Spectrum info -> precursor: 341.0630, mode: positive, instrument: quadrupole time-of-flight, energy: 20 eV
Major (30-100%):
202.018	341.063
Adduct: [M+H]+
Formula: C14H16N2O4S2
Precursor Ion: C14H17N2O4S2+
Fragments: 202.018 C7H8NO4S+
Groups: amide, sulfonamide, furan, thiophene
Smiles: CNS(=O)(=O)c1cc(C(=O)N2CCc3sccc3C2)c(C)o1
